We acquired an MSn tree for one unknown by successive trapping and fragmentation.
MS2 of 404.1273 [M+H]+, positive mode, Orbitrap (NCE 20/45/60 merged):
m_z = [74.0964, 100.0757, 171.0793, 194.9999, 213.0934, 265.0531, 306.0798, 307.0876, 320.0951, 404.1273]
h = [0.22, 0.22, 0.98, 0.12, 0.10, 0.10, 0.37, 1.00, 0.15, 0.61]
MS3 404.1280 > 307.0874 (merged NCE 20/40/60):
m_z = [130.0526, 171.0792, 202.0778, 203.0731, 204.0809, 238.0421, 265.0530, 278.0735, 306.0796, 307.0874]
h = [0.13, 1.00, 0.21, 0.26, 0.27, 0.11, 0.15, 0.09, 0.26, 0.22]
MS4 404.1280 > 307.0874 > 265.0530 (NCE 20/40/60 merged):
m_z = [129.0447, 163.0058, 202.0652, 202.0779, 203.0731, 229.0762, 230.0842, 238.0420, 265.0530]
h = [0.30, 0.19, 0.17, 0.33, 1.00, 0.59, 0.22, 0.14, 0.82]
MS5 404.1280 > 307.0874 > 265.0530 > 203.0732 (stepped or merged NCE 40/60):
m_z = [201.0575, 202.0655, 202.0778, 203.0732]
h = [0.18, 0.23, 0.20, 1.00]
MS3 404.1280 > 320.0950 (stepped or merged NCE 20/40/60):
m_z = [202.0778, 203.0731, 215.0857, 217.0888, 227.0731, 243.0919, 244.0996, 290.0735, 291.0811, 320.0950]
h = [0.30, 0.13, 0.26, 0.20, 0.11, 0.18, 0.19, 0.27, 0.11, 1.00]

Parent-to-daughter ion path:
C22H19ClN5O+ -(C3H4N2O)-> C19H15ClN3+
Chemical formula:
C22H18ClN5O
SMILES:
Cc1nnc(CC2C=C(c3ccc(Cl)cc3)c3ccccc3-n3c(C)nnc32)o1
So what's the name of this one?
BET-BAY 002
